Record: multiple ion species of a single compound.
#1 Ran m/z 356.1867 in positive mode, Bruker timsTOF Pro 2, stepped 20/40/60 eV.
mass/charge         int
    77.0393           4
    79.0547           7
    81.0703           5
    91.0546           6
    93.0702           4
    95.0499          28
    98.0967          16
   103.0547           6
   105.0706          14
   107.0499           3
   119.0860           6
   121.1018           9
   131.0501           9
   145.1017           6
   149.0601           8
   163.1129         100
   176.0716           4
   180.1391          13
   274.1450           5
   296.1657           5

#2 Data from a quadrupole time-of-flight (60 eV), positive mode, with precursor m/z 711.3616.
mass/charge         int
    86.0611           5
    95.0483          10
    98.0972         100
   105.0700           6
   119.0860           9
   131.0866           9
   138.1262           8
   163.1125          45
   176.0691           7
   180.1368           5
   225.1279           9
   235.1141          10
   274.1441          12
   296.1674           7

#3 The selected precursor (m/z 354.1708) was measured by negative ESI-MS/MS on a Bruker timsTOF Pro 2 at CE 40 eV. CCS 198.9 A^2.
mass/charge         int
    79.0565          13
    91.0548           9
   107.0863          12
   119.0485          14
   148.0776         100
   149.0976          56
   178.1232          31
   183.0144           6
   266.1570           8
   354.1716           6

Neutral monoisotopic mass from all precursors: 355.1794 from 356.1867 as [M+H]+; 355.1772 from 711.3616 as [2M+H]+; 355.1781 from 354.1708 as [M-H]-.
Suggest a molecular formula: C21H25NO4. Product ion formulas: from the [M-H]- precursor, 178.1232 C11H16NO-, 149.0976 C10H13O-, 148.0776 C9H10NO-, 119.0485 C8H7O-, 79.0565 C6H7-. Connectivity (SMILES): Cc1ccc(C2CCCCCN2C(=O)CCc2ccc(C(=O)O)cc2)o1.
